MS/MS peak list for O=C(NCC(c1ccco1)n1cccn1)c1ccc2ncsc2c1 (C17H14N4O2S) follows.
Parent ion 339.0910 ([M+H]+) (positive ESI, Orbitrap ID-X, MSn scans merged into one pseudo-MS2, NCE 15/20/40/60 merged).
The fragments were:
above 30% of base peak: 162.0008 [C8H4NOS+],271.0535 [C14H11N2O2S+]. 5-30%: 134.0058 [C7H4NS+],162.0113,90.0337 [C6H4N+],63.0228 [C5H3+],152.0163,106.9949.
